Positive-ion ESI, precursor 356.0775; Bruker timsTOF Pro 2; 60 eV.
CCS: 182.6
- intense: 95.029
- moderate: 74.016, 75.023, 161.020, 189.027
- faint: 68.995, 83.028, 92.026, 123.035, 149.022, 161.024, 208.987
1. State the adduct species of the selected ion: [M+H]+
2. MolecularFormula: C13H16F3NO5S
3. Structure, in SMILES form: COC(=O)C(NS(=O)(=O)c1ccc(OC(F)(F)F)cc1)C(C)C
